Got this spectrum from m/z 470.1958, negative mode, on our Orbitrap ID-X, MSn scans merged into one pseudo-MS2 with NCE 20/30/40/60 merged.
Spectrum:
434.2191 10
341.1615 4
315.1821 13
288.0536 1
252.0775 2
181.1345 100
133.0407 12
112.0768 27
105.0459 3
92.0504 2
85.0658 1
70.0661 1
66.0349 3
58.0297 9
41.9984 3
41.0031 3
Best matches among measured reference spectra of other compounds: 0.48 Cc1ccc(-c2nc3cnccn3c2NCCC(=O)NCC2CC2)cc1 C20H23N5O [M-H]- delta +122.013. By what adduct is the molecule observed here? [M+Cl]-. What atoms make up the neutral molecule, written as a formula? C24H29N5O3. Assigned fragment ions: 434.2191 C24H28N5O3-, 315.1821 C17H23N4O2-, 181.1345 C10H17N2O-, 133.0407 C7H5N2O-, 112.0768 C6H10NO-. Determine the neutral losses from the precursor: ClH (hydrogen chloride) to 434.2191. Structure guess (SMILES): N(C(=O)Nc1ccccc1)c1ccc(NC(=O)N2CCCC(C(=O)NCC3CC3)C2)cc1. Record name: N3-(CYCLOPROPYLMETHYL)-N1-{4-[(PHENYLCARBAMOYL)AMINO]PHENYL}PIPERIDINE-1,3-DICARBOXAMIDE.
